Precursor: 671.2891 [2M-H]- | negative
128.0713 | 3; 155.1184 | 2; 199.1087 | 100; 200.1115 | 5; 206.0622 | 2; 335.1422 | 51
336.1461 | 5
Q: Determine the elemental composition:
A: C17H21FN2O4
Q: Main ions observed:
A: 199.1087 C9H15N2O3-
Q: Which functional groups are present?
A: carboxylic acid, amide, benzene ring, piperidine, aryl fluoride
Q: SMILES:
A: C(=O)(O)C1CCCN(C(=O)CN(C)C(=O)Cc2cccc(F)c2)C1
Q: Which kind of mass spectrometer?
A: Bruker timsTOF Pro 2
Q: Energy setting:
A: 40 eV
Q: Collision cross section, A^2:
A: 249.9
